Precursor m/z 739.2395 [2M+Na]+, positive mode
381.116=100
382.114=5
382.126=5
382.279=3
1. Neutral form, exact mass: 358.1264
2. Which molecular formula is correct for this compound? C18H19FN4OS
3. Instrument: Bruker timsTOF Pro 2
4. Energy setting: stepped 20/40/60 eV
5. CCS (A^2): 264.9
